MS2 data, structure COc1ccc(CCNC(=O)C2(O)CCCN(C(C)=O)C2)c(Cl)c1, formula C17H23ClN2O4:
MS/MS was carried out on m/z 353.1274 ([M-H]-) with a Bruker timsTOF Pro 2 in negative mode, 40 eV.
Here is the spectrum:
strong (>30%): 140.0034 [C7H5ClO-] 140.0721 [C7H10NO2-] 143.0824 [C6H11N2O2-]
medium (5-30%): 98.0616 [C5H8NO-] 155.0267 [C8H8ClO-]
weak (<5%): 107.0618 [C6H7N2-] 125.0724 [C6H9N2O-] 185.0939 [C8H13N2O3-] 311.1154 [C15H20ClN2O3-]
Ion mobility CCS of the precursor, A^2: 186.8
